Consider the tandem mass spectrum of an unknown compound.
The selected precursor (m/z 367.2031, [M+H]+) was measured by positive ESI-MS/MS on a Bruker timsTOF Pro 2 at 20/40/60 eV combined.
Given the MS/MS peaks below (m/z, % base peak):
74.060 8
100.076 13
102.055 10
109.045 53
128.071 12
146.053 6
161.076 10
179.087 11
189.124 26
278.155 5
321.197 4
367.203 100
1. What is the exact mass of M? 366.1955
2. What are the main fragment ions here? 189.124 C8H17N2O3+; 179.087 C11H12FO+; 161.076 C11H10F+; 128.071 C6H10NO2+; 109.045 C7H6F+; 102.055 C4H8NO2+; 100.076 C5H10NO+; 74.060 C3H8NO+
3. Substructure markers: 109.045 = fluorobenzyl, 100.076 = methylene-morpholinium
4. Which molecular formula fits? C19H27FN2O4
5. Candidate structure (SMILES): CC(CC(=O)N1CCOC(CN(C)CC(=O)O)C1)Cc1cccc(F)c1
